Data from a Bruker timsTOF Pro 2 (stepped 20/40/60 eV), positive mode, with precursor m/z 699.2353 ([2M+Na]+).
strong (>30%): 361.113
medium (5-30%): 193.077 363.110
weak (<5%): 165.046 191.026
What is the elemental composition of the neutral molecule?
C15H22N4OS2
Composition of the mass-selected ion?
C30H44N8NaO2S4+
Annotated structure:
Cc1nc(CNC(=O)NCc2csc(C(C)(C)C)n2)sc1C
What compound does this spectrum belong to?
1-[(2-tert-butyl-1,3-thiazol-4-yl)methyl]-3-[(4,5-dimethyl-1,3-thiazol-2-yl)methyl]urea
